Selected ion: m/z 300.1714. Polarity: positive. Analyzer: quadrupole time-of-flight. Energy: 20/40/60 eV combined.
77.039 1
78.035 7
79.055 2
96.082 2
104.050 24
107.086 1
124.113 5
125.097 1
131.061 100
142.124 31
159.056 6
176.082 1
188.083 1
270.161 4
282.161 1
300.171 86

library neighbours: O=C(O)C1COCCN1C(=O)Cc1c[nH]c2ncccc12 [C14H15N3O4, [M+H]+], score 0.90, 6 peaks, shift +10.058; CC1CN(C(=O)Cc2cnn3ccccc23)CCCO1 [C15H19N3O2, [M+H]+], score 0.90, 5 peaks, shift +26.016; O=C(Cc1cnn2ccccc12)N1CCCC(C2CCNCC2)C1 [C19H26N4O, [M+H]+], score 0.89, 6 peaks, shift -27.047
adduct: [M+H]+
candidate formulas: C10H21N9S (+0.2 ppm), C17H21N3O2 (+2.5 ppm), C15H26NO3P (-3.0 ppm); 22 CHNOPSFCl formulas within 10 ppm
formula: C17H21N3O2
precursor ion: C17H22N3O2+
fragments: 159.056 C9H7N2O+, 142.124 C8H16NO+, 131.061 C8H7N2+, 104.050 C7H6N+, 78.035 C5H4N+
smiles: O=C(Cc1cnn2ccccc12)N1CCCC1C1CCCO1
